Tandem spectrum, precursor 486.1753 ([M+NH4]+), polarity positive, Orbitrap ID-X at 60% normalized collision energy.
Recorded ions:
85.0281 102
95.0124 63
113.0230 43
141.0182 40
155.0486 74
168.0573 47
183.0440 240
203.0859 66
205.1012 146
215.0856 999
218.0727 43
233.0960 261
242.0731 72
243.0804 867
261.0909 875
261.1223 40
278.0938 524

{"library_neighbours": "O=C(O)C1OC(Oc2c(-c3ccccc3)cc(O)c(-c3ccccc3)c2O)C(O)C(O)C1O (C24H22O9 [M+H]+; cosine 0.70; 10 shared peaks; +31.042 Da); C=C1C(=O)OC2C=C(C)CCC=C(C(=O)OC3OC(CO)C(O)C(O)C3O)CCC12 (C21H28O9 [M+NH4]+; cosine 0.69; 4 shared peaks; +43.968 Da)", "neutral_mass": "468.1420", "candidate_formulas": "C25H24O9 (-1.2 ppm), C16H26FN4O9P (-1.4 ppm), C22H21F5N4S (+1.6 ppm); 176 CHNOPSFCl formulas within 5 ppm", "formula": "C25H24O9", "rdbe": "14", "class": "Terphenyls", "smiles": "COc1c(-c2ccccc2)cc(OC2OC(C(=O)O)C(O)C(O)C2O)c(-c2ccccc2)c1O", "name": "Echoside B", "main_family": "Streptomycetaceae"}
